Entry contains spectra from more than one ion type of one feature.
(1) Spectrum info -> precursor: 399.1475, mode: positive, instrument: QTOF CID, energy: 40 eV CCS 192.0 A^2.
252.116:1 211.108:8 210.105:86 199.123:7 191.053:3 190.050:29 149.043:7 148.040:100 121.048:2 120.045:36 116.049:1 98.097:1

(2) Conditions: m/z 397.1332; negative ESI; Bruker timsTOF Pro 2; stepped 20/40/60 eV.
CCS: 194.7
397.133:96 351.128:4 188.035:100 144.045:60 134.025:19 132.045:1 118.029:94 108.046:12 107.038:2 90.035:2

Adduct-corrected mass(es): 398.1402 from 399.1475 as [M+H]+; 398.1405 from 397.1332 as [M-H]-.
1. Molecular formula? C22H23ClN2O3
2. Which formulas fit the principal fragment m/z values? from the [M-H]- precursor, 188.035 C10H6NO3-; 144.045 C9H6NO-; 134.025 C7H4NO2-; 118.029 C7H4NO-; 108.046 C6H6NO-
3. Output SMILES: CC1(c2cccc(Cl)c2)CCN(C(=O)CC2Oc3ccccc3NC2=O)CC1
